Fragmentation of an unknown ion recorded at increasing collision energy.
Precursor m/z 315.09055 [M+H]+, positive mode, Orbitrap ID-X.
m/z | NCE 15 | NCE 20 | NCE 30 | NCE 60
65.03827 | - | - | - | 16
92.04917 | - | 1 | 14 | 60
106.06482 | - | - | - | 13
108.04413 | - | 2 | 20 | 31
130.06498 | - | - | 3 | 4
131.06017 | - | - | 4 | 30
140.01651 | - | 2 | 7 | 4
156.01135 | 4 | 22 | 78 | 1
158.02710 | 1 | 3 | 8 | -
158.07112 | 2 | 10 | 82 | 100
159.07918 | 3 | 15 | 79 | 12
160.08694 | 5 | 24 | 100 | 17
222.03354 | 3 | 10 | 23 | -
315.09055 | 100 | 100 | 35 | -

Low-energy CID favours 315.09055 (C15H15N4O2S+), whereas high-energy CID favours 158.07112 (C9H8N3+).
FRAGMENTS: 222.03354 C9H8N3O2S+, 160.08694 C9H10N3+, 159.07918 C9H9N3+, 158.07112 C9H8N3+, 156.01135 C6H6NO2S+, 92.04917 C6H6N+
FORMULA: C15H14N4O2S
SMILES: Nc1ccc(S(=O)(=O)Nc2ccnn2-c2ccccc2)cc1
NAME: sulfaphenazole
